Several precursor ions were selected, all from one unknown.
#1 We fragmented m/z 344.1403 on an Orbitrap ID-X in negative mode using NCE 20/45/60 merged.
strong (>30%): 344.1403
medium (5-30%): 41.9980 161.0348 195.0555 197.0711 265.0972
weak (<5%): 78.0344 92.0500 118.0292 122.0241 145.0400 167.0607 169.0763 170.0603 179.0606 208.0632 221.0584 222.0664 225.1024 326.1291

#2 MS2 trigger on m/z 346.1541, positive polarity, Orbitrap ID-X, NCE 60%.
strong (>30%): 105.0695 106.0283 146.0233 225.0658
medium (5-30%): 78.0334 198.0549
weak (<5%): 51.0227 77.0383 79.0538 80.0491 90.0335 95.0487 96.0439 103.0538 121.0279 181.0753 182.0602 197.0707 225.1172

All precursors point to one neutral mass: 345.1476 from 344.1403 as [M-H]-; 345.1468 from 346.1541 as [M+H]+.
Formula: C21H19N3O2
Fragments: from the [M+H]+ precursor, 225.0658 C13H9N2O2+, 146.0233 C8H4NO2+, 106.0283 C6H4NO+, 105.0695 C8H9+, 78.0334 C5H4N+
Smiles: CC(NC(=O)c1ccccc1NC(=O)c1cccnc1)c1ccccc1
